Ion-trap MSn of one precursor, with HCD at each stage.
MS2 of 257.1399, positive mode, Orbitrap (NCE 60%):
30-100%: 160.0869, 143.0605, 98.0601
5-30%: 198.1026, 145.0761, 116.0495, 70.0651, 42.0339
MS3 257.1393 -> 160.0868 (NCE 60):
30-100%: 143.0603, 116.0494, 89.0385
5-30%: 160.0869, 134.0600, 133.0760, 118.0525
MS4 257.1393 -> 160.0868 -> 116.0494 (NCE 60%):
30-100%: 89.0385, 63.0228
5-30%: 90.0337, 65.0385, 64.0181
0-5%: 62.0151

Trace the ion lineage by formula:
C14H17N4O+ -(C5H7NO)-> C9H10N3+ -(CH4N2)-> C8H6N+
So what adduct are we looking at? [M+H]+. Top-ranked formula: C14H16N4O. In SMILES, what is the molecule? c1(NC2CC(=O)N(C)C2)ncnc2ccc(C)cc12.
